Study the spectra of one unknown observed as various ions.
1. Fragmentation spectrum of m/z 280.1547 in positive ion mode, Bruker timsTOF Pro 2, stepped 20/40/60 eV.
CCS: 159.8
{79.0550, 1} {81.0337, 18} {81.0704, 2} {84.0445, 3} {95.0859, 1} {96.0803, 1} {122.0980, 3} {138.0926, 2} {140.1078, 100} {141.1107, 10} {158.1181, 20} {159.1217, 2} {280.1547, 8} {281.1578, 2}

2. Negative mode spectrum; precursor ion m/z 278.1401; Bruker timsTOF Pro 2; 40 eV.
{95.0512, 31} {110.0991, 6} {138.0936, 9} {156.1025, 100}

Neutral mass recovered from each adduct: 279.1474 from 280.1547 as [M+H]+, 279.1474 from 278.1401 as [M-H]-.
1. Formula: C15H21NO4
2. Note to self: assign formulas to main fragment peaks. from the [M+H]+ precursor, 158.1181 C8H16NO2+, 140.1078 C8H14NO+, 81.0337 C5H5O+
3. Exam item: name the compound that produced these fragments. 3-{1-[3-(furan-2-yl)propanoyl]piperidin-2-yl}propanoic acid
4. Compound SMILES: O=C(O)CCC1CCCCN1C(=O)CCc1ccco1
